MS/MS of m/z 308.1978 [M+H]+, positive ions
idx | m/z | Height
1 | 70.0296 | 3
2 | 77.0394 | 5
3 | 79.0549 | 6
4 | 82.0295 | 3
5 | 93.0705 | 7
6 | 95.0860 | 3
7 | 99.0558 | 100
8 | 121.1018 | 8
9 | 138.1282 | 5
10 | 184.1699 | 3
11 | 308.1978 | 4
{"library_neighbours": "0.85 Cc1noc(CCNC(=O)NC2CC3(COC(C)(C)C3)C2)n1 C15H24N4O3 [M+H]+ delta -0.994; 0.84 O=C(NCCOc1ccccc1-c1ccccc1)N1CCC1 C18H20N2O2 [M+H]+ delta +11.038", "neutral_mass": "307.1896", "formula": "C16H25N3O3", "smiles": "CCOC1CC(NC(=O)NCc2ccon2)C12CCCCC2", "name": "3-{3-ethoxyspiro[3.5]nonan-1-yl}-1-[(1,2-oxazol-3-yl)methyl]urea", "instrument": "Bruker timsTOF Pro 2", "collision_energy": "20/40/60 eV combined", "ccs": "168.7"}
